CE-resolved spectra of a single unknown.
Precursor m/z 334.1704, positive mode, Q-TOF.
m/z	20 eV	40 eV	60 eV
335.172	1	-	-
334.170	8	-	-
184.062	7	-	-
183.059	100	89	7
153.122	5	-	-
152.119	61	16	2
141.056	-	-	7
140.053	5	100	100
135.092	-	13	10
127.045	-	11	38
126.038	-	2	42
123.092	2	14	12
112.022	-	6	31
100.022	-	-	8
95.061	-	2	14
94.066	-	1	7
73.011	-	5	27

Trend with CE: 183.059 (C8H11N2OS+) dominant early, 140.053 (C7H10NS+) dominant late.
adduct: [M+H]+
formula: C16H23N5OS
smiles: Cc1cnc(C(C)CNC(=O)N2CCC(c3cnn(C)c3)C2)s1
